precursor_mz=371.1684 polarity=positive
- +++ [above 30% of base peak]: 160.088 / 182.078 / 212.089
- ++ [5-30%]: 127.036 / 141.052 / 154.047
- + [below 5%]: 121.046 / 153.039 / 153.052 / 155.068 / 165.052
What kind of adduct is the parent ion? [M+H]+
Neutral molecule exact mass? 370.1605
Best-fit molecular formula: C20H20F2N4O
Precursor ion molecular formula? C20H21F2N4O+
Equivalents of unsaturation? 12
SMILES: Cn1c(CN2CCOC(c3ccc(F)cc3F)C2)nnc1-c1ccccc1
MS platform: Bruker timsTOF Pro 2
CE: 40 eV
CCS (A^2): 189.8
